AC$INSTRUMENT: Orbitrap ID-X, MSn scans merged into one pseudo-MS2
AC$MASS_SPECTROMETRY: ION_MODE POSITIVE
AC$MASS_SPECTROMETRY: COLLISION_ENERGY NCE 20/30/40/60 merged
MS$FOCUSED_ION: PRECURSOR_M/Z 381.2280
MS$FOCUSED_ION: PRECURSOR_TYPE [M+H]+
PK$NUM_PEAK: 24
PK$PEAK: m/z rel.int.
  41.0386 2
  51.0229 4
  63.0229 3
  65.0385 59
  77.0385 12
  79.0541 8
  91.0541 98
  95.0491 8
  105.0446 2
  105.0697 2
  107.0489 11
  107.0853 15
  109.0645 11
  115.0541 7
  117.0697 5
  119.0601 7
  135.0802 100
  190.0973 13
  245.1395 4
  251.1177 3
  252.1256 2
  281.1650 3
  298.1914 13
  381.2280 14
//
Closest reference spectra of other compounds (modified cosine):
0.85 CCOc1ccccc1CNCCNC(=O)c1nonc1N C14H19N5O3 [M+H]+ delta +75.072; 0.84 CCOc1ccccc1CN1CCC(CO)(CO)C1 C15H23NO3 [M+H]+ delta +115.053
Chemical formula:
C22H28N4O2
Which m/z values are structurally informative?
91.0541 = benzyl/tropylium, 77.0385 = phenyl
Proposed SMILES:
CCOc1ccccc1CNC1CCN(c2ccc(C(=O)NC3CC3)cn2)C1
Structure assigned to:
N-CYCLOPROPYL-6-(3-{[(2-ETHOXYPHENYL)METHYL]AMINO}PYRROLIDIN-1-YL)PYRIDINE-3-CARBOXAMIDE
